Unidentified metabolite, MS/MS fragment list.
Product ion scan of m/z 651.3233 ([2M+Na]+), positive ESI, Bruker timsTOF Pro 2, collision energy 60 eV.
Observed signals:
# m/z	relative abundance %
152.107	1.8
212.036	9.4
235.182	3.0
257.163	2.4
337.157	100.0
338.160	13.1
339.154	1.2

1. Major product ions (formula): 212.036 C7H11NNaO3S+
2. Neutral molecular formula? C15H26N2O3S
3. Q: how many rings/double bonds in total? 4
4. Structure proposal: CS(=O)(=O)CC1(CNC(=O)N2CCC3(CCCC3)C2)CC1
5. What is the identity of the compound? N-{[1-(methanesulfonylmethyl)cyclopropyl]methyl}-2-azaspiro[4.4]nonane-2-carboxamide
